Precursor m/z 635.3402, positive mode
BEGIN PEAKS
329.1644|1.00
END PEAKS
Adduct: [2M+Na]+
Formula: C17H23FN2O2
Precursor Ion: C34H46F2N4NaO4+
Instrument: Bruker timsTOF Pro 2
Collision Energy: 40 eV
Ccs: 247.1
